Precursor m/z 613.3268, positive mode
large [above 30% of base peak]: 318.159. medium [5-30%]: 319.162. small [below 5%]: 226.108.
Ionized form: [2M+Na]+
Which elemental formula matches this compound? C18H21N3O
Annotate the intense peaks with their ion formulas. 318.159 C18H21N3NaO+
Can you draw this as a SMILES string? CN(Cc1ccccn1)C1CCCN(c2ccccc2)C1=O
Which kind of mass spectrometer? Bruker timsTOF Pro 2
Collision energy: stepped 20/40/60 eV
Collision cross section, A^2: 236.0
